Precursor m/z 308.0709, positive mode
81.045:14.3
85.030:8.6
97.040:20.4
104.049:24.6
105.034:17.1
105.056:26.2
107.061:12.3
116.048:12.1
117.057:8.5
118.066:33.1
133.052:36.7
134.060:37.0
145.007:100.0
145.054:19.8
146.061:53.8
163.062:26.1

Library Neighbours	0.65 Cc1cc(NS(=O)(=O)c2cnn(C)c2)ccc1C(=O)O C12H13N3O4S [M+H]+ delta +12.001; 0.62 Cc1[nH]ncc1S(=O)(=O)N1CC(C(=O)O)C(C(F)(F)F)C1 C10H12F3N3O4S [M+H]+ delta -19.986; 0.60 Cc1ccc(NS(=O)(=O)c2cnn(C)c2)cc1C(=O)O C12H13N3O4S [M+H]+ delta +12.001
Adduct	[M+H-H2O]+
Candidate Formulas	C16H14F3NOS (-1.9 ppm), C12H21FNO2PS2 (+2.0 ppm), C9H11F4N7S (+2.8 ppm), C13H15N3O5S (+2.9 ppm), C8H13F2N7O3S (-8.2 ppm); 76 CHNOPSFCl formulas within 10 ppm
Formula	C13H15N3O5S
Fragments	163.062 C9H9NO2+; 146.061 C9H8NO+; 145.054 C9H7NO+; 145.007 C4H5N2O2S+; 134.060 C8H8NO+; 133.052 C8H7NO+; 118.066 C8H8N+; 104.049 C7H6N+
Smiles	Cc1[nH]ncc1S(=O)(=O)N(CCO)c1ccccc1C(=O)O
Instrument	Bruker timsTOF Pro 2
Collision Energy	40 eV
Ccs	163.4
